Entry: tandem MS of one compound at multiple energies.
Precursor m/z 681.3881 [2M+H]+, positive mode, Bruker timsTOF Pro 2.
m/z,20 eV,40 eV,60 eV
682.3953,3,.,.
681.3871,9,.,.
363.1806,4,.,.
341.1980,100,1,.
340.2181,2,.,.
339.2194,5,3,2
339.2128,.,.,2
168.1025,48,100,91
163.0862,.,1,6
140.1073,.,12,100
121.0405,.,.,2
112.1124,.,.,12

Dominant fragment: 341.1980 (C19H25N4O2+) at low energy, 140.1073 (C8H14NO+) at high energy.
Molecular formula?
C19H24N4O2
Proposed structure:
Cc1n[nH]c(-c2ccccc2)c1NC(=O)CN1CCCCCCC1=O
